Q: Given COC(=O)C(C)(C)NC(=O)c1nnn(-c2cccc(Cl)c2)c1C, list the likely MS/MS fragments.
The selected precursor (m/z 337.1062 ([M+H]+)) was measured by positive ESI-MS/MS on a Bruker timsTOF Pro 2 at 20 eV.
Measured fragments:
[277.086:100] [C13H14ClN4O+]
[192.022:21]
[152.027:10]
[220.028:9] [C10H7ClN3O+]
[337.106:8] [C15H18ClN4O3+]
[249.080:8]
[116.071:7] [C5H10NO2+]
[166.037:7]
[164.027:6]
[305.080:5] [C14H14ClN4O2+]
CCS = 181.6
